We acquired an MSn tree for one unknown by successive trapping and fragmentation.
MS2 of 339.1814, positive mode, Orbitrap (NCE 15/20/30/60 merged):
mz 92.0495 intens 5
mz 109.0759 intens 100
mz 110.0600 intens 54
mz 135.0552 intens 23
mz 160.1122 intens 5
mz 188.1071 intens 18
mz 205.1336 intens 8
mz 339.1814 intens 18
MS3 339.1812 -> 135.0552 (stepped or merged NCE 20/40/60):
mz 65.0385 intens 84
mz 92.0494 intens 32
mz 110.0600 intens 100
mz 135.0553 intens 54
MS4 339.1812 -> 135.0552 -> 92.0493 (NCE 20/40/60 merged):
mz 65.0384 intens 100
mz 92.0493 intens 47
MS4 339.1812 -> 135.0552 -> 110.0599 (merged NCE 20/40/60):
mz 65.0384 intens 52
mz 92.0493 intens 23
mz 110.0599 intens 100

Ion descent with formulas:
C19H23N4O2+ -(C12H16N2O)-> C7H7N2O+ -(CHNO)-> C6H6N+
The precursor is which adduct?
[M+H]+
Elemental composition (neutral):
C19H22N4O2
What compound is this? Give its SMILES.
Cc1ccc(N2CC(NC(=O)NCc3ccccn3)CC2=O)cc1C
